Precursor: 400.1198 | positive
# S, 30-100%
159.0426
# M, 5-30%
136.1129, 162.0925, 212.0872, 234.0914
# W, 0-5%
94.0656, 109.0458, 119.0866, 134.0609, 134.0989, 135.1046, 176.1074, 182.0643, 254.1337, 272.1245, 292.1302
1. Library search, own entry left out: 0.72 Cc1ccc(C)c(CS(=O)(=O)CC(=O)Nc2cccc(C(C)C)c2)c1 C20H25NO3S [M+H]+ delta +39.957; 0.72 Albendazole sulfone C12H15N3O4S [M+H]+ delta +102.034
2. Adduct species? [M+H]+
3. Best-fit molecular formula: C19H20F3NO3S
4. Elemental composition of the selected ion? C19H21F3NO3S+
5. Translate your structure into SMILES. CC(C)c1cccc(NC(=O)CS(=O)(=O)Cc2ccccc2C(F)(F)F)c1
6. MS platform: Bruker timsTOF Pro 2
7. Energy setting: 40 eV
8. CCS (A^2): 187.9
